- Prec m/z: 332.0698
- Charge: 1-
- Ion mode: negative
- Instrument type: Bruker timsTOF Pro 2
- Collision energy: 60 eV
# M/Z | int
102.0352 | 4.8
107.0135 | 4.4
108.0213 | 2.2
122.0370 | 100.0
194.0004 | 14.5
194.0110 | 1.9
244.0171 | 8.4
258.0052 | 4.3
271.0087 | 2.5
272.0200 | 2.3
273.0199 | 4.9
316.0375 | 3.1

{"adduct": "[M-H]-", "neutral_mass": "333.0768", "formula": "C17H16ClNO4", "rdbe": "10", "smiles": "COc1cc(OC)cc(C(=O)Nc2cc(Cl)cc3c2OCC3)c1"}
